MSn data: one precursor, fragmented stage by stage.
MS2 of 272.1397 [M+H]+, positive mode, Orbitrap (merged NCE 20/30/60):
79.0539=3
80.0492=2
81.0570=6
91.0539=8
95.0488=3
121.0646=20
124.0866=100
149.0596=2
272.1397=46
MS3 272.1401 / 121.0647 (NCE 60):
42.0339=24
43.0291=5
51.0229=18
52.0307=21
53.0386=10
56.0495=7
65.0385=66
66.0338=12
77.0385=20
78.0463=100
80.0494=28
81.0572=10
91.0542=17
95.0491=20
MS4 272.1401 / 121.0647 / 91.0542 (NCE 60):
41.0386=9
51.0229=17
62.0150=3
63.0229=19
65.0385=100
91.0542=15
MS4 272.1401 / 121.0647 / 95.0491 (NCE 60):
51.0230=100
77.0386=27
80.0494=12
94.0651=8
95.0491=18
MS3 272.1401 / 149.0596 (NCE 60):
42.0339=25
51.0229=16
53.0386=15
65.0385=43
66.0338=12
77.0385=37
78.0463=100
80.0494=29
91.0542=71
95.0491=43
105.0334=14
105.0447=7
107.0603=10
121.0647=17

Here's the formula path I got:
C15H18N3O2+, minus C7H9N3O gives C8H9O+, minus CH2O gives C7H7+
C15H18N3O2+, minus C7H9N3O gives C8H9O+, minus C2H2 gives C6H7O+
C15H18N3O2+, minus C6H9N3 gives C9H9O2+
Formula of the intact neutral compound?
C15H17N3O2
Proposed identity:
N-(5,6-dimethylpyridazin-3-yl)-2-(3-methoxyphenyl)acetamide
Compound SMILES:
COc1cccc(CC(=O)Nc2cc(C)c(C)nn2)c1
